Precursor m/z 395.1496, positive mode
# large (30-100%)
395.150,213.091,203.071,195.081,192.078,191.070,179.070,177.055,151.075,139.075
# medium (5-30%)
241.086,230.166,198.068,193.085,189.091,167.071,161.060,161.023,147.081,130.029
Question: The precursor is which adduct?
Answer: [M+H]+
Question: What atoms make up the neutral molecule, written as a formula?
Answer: C23H22O6
Question: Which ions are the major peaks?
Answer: 213.091 C14H13O2+; 203.071 C12H11O3+; 192.078 C11H12O3+
Question: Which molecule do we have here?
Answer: Deguelin
Question: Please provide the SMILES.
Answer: COc1cc2c(cc1OC)C1C(=O)c3ccc4c(c3OC1CO2)C=CC(C)(C)O4
Question: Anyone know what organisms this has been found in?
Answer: Tephrosia vogelii, Tephrosia strigosa, Tephrosia purpurea and others
Question: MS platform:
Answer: Orbitrap ID-X
Question: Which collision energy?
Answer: NCE 20/45/60 merged
